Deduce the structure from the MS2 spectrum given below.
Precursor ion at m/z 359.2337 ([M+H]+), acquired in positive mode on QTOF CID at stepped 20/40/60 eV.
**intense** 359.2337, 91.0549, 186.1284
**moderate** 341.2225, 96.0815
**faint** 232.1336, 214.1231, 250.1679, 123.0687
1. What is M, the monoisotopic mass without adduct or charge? 358.2256
2. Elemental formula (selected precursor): C21H31N2O3+
3. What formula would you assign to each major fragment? 341.2225 C21H29N2O2+, 232.1336 C14H18NO2+, 214.1231 C14H16NO+, 186.1284 C13H16N+, 96.0815 C6H10N+, 91.0549 C7H7+
4. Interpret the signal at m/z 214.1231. C14H16NO+
5. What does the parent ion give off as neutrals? H2O (water) to 341.2225
6. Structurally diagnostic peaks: 91.0549 = benzyl/tropylium
7. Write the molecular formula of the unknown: C21H30N2O3
8. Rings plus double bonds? 8
9. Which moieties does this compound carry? amide; alcohol; tertiary amine; benzene ring; piperidine
10. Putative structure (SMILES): O=C(CC1(O)CCCN(Cc2ccccc2)C1)N1CC2(CCCOC2)C1
11. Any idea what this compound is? 2-(1-benzyl-3-hydroxypiperidin-3-yl)-1-{6-oxa-2-azaspiro[3.5]nonan-2-yl}ethan-1-one
